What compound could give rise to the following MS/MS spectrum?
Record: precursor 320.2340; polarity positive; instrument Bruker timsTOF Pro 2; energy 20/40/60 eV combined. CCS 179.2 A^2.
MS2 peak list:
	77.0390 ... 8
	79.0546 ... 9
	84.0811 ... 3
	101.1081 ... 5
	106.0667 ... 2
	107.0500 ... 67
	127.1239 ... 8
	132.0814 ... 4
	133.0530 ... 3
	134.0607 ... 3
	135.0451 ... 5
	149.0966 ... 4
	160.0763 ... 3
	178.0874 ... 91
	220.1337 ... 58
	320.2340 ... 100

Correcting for [M+H]+, the parent compound comes out at 320.2340 - 1.0073 = 319.2267 Da.
How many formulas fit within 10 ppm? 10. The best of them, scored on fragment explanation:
C11H29N9S +0.2 ppm, 66%
C18H29N3O2 +2.3 ppm, 100%
C13H30ClN7 +5.0 ppm, 91%
Formula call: C18H29N3O2 | +2.3 ppm | RDBE 6
Formulas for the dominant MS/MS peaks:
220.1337 C13H18NO2+, loss of C5H12N2
178.0874 C10H12NO2+, loss of C8H18N2
135.0451 C8H7O2+, loss of C10H23N3
132.0814 C9H10N+, loss of C9H20N2O2
127.1239 C7H15N2+, loss of C11H15NO2
107.0500 C7H7O+, loss of C11H23N3O
101.1081 C5H13N2+, loss of C13H17NO2
79.0546 C6H7+, loss of C12H23N3O2
77.0390 C6H5+, loss of C12H25N3O2; phenyl
Possible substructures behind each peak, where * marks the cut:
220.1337 *CCNC(=O)Cc1ccccc1OC(C)C
135.0451 *Oc1ccccc1CC(*)=O
127.1239 *CCN1CCN(C)CC1
107.0500 *Cc1ccccc1O*
Everything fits N-[2-(4-methylpiperazin-1-yl)ethyl]-2-[2-(propan-2-yloxy)phenyl]acetamide, C18H29N3O2, SMILES CC(C)Oc1ccccc1CC(=O)NCCN1CCN(C)CC1.
